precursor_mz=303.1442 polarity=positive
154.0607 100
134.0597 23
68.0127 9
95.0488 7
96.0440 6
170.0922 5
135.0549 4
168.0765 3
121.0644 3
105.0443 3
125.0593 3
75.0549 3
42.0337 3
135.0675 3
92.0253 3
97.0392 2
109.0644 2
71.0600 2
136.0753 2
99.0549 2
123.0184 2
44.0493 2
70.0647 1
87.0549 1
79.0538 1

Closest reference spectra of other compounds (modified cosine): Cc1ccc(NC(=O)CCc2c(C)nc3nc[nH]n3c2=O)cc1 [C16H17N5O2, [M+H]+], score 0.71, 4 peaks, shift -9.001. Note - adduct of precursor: [M+H]+. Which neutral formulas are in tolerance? C14H22O7 (+1.2 ppm), C15H21ClF2N2 (+2.6 ppm), C15H18N4O3 (-3.2 ppm), C7H20ClFN8O2 (-4.2 ppm); 18 CHNOPSFCl formulas within 5 ppm. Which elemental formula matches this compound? C15H18N4O3. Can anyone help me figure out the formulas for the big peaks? 170.0922 C7H12N3O2+; 168.0765 C7H10N3O2+; 154.0607 C6H8N3O2+; 134.0597 C8H8NO+; 95.0488 C6H7O+. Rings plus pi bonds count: 9. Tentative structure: CCN(N=Cc1ccc(OC)cc1)c1cc(=O)n(C)c(=O)[nH]1. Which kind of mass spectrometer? Orbitrap ID-X. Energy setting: 60% (normalized).
